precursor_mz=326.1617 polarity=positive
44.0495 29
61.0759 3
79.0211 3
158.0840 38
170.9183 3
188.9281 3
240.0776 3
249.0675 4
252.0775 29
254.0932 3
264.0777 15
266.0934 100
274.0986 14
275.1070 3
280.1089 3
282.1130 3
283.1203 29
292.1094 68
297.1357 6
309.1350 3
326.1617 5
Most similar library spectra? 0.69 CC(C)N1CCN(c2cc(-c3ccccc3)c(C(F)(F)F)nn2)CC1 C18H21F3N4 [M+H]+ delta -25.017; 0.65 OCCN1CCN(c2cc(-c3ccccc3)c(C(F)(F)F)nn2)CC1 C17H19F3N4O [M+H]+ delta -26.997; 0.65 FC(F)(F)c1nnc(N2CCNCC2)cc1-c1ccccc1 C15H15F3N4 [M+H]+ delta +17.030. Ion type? [M+H]+. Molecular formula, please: C17H19N5O2. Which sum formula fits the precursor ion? C17H20N5O2+. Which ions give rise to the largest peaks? 292.1094 C17H14N3O2+; 283.1203 C15H15N4O2+; 274.0986 C17H12N3O+; 266.0934 C15H12N3O2+; 264.0777 C15H10N3O2+; 252.0775 C14H10N3O2+; 158.0840 C10H10N2+; 44.0495 C2H6N+. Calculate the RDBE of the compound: 11. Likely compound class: Isoquinoline quinones. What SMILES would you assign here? NCCNc1ccc(NCCN)c2c1C(=O)c1ccncc1C2=O. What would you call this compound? Pixantrone. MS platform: Orbitrap ID-X. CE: NCE 30.
